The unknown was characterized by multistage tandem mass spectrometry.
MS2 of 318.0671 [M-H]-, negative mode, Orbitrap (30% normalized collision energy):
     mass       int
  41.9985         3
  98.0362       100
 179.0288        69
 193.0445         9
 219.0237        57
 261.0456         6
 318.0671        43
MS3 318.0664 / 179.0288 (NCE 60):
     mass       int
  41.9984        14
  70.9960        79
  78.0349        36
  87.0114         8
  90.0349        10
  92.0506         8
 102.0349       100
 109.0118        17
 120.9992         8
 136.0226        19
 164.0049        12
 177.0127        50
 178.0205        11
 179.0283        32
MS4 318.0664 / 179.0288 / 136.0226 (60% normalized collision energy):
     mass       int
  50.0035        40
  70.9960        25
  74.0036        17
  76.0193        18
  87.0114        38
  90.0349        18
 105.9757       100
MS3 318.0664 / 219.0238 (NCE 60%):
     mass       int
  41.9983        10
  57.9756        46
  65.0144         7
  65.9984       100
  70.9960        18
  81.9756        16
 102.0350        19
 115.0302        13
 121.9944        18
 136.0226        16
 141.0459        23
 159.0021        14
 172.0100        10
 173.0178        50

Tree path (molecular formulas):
C13H12N5O3S-, minus C5H5N3O2 gives C8H7N2OS-, minus CHNO gives C7H6NS-
C13H12N5O3S-, minus C3H5N3O gives C10H7N2O2S-
Formula	C13H13N5O3S
Smiles	Cc1noc(NC(=O)Cn2cnc3sc(C)c(C)c3c2=O)n1
